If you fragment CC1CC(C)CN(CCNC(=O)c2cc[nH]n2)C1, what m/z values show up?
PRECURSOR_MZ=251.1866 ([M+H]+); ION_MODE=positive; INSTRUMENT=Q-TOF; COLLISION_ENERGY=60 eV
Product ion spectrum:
# mass/charge  int  label
94.041  100.0  C4H4N3+
95.025  92.4  C4H3N2O+
138.067  8.0  C6H8N3O+
